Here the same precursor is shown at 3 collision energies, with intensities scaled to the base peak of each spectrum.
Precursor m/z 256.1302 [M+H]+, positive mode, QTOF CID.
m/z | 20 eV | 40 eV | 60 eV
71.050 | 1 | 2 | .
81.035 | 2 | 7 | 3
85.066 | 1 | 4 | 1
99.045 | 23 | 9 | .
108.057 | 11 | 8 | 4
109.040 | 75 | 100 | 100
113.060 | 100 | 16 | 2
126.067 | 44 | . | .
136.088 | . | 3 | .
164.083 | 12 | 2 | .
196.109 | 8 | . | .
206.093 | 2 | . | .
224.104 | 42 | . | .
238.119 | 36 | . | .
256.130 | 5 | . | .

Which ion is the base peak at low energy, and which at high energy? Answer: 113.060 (C6H9O2+) and 109.040 (C5H5N2O+), respectively.
1. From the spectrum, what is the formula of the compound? C11H17N3O4
2. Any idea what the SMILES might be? COCC(C)(CC(=O)O)NC(=O)c1cc(C)[nH]n1
